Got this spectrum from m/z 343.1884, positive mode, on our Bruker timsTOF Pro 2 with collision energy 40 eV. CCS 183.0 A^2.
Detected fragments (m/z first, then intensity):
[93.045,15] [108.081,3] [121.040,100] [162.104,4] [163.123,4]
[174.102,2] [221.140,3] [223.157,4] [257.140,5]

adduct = [M+H]+
formula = C17H22N6O2
rdbe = 10
groups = amide; methoxy; pyrrolidine; pyrimidine
smiles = COCc1n[nH]c(C2CN(C(=O)c3cncnc3C)CC2C2CC2)n1
